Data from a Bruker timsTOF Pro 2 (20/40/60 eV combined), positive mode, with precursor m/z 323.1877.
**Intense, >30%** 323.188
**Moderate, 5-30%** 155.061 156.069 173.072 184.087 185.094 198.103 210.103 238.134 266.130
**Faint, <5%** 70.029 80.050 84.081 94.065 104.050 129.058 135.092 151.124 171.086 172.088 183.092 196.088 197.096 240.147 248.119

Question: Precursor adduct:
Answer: [M+H]+
Question: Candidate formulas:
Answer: C9H23FN10S (-2.4 ppm), C19H22N4O (+3.3 ppm), C15H28ClFN2O2 (-5.9 ppm), C12H19FN10 (+8.1 ppm); 23 CHNOPSFCl formulas within 10 ppm
Question: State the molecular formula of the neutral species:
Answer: C19H22N4O
Question: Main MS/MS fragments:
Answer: 266.130 C16H16N3O+, 238.134 C15H16N3+, 210.103 C13H12N3+, 198.103 C12H12N3+, 184.087 C11H10N3+, 173.072 C10H9N2O+, 156.069 C10H8N2+, 155.061 C10H7N2+
Question: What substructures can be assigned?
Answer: amide, benzene ring, piperidine, pyrimidine
Question: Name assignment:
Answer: N-cyclopropyl-1-(2-phenylpyrimidin-4-yl)piperidine-3-carboxamide
Question: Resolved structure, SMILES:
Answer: O=C(NC1CC1)C1CCCN(c2ccnc(-c3ccccc3)n2)C1
